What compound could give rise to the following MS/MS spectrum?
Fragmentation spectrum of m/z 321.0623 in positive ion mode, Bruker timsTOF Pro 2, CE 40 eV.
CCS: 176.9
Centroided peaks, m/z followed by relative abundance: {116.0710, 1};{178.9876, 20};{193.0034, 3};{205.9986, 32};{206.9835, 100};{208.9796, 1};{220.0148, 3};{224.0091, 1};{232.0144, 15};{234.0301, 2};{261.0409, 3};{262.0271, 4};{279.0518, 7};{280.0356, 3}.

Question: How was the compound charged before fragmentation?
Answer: [M+H]+
Question: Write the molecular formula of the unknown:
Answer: C13H12ClF3N2O2
Question: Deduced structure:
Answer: CC(=O)N1CC(NC(=O)c2cc(Cl)cc(C(F)(F)F)c2)C1
